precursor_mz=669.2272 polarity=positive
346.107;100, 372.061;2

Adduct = [2M+Na]+
Formula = C17H14FN5O
Fragments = 346.107 C17H14FN5NaO+
Instrument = Bruker timsTOF Pro 2
Collision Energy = 20 eV
Ccs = 253.3
